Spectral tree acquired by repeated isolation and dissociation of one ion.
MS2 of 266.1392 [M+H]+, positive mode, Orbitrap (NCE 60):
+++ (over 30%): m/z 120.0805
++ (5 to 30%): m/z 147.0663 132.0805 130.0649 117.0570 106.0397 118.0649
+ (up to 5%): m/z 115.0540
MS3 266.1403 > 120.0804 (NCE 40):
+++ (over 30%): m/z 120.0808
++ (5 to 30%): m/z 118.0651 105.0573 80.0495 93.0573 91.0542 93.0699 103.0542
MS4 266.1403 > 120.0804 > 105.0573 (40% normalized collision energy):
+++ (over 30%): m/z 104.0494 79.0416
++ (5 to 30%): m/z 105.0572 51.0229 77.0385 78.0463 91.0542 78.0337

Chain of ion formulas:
C15H16N5+ -(C7H6N4)-> C8H10N+ -(CH3)-> C7H7N+
Molecular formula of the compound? C15H15N5. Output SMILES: n1c(C#N)cncc1N1CCCC(c2ccncc2)C1.
